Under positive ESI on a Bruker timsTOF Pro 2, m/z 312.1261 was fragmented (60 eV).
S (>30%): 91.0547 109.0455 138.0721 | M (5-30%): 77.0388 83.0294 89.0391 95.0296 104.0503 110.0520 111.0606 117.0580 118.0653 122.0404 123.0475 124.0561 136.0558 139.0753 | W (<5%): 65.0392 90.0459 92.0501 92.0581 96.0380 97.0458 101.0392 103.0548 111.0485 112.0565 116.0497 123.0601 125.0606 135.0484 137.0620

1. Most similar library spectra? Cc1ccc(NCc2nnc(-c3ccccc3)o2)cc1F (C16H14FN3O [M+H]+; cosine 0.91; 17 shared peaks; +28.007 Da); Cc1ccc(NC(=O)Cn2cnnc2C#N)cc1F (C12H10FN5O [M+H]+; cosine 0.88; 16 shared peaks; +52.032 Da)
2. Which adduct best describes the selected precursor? [M+H]+
3. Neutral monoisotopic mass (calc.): 311.1182
4. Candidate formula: C16H14FN5O
5. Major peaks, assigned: 138.0721 C8H9FN+; 109.0455 C7H6F+; 91.0547 C7H7+
6. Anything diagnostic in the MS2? 109.0455 = fluorobenzyl; 77.0388 = phenyl
7. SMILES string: c1(F)ccc(C)c(NC(=O)Cn2nnc(-c3ccccc3)n2)c1
